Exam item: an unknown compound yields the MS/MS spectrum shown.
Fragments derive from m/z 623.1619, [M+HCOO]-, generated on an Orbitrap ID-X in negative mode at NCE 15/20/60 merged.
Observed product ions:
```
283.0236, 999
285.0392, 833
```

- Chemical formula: C27H30O14
- Structure, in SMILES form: CC1OC(Oc2cc(O)c3c(=O)c(OC4OC(C)C(O)C(O)C4O)c(-c4ccc(O)cc4)oc3c2)C(O)C(O)C1O
- Name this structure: Kaempferitrin
